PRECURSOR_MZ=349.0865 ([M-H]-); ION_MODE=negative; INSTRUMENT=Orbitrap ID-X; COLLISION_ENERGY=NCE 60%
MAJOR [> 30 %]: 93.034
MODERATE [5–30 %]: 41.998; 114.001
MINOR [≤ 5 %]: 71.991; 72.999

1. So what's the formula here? C16H18N2O5S
2. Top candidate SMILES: CC1(C)SC2C(NC(=O)COc3ccccc3)C(=O)N2C1C(=O)O
3. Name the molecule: penicillin v
4. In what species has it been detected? Sarocladium strictum
